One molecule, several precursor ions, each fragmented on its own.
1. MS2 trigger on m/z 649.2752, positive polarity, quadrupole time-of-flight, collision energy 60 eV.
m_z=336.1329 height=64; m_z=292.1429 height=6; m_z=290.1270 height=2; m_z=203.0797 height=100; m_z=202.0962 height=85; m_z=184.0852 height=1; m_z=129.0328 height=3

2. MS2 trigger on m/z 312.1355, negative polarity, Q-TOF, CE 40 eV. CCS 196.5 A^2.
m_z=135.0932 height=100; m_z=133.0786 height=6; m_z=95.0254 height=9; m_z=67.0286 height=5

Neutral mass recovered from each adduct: 313.1430 from 649.2752 as [2M+Na]+, 313.1428 from 312.1355 as [M-H]-.
Formula: C17H19N3O3
Fragments: from the [M-H]- precursor, 135.0932 C8H11N2-; 133.0786 C8H9N2-; 95.0254 C4H3N2O-; 67.0286 C3H3N2-
Smiles: O=C(NC(C(=O)O)c1ccccc1)c1ccn(C2CCCC2)n1
Name: 2-[(1-cyclopentyl-1H-pyrazol-3-yl)formamido]-2-phenylacetic acid
